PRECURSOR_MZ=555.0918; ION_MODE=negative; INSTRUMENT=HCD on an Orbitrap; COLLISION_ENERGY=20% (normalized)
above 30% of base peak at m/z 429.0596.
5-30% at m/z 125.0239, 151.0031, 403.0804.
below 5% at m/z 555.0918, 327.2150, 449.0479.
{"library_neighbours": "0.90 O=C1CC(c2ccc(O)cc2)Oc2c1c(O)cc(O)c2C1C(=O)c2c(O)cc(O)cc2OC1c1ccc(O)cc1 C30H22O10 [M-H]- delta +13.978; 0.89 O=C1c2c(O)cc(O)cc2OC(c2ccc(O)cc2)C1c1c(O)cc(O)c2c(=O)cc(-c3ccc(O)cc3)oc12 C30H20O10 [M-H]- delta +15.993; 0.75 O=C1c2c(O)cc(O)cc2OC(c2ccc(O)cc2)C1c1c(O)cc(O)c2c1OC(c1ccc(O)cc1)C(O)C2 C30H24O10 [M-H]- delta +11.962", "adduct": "[M-H]-", "formula": "C30H20O11", "precursor_ion": "C30H19O11-", "class": "Phenylpropanoids and polyketides > Flavonoids > Biflavonoids and polyflavonoids", "name": "3'-Hydroxy-Volkensiflavon", "smiles": "O=C1c2c(O)cc(O)cc2OC(c2ccc(O)c(O)c2)C1c1c(O)cc(O)c2c(=O)cc(-c3ccc(O)cc3)oc12"}
